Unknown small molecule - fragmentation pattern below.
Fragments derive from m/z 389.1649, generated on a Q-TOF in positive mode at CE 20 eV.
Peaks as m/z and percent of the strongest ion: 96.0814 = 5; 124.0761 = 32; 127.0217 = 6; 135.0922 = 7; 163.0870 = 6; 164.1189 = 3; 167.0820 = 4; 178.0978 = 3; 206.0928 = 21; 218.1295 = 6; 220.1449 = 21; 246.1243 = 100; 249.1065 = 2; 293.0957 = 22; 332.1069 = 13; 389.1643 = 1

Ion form [M+H]+; neutral M computed as 389.1649 - 1.0073 = 388.1576.
For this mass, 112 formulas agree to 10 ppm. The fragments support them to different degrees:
C12H24N10OS2 +0.1 ppm, 100%
C19H21F5N2O +0.6 ppm, 98%
C17H18F2N8O +1.2 ppm, 100%
C19H24N4O3S +1.8 ppm, 100%
C17H29N2O4PS -2.4 ppm, 100%
Product-ion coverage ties C19H24N4O3S with C12H24N10OS2; formula assigned as C19H24N4O3S (+1.8 ppm, RDBE 10).
Product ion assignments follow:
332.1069 C16H18N3O3S+, loss of C3H7N
293.0957 C14H17N2O3S+, loss of C5H8N2
246.1243 C13H16N3O2+, loss of C6H9NOS
220.1449 C12H18N3O+, loss of C7H7NO2S
218.1295 C12H16N3O+, loss of C7H9NO2S
206.0928 C10H12N3O2+, loss of C9H13NOS
135.0922 C8H11N2+, loss of C11H14N2O3S
127.0217 C6H7OS+, loss of C13H18N4O2
124.0761 C7H10NO+, loss of C12H15N3O2S
Here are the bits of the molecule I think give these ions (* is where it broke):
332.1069 *C(=O)CC(C(=O)NC(CO)c1ccsc1)C(*)c1cnn(C)c1C
293.0957 *C1C(C(=O)NC(CO)c2ccsc2)CC(=O)N1C1CC1
246.1243 *C(=O)C1CC(=O)N(C2CC2)C1c1cnn(C)c1C
220.1449 *C1CC(=O)N(C2CC2)C1c1cnn(C)c1C
Verdict: Cc1c(C2C(C(=O)NC(CO)c3ccsc3)CC(=O)N2C2CC2)cnn1C (formula C19H24N4O3S).
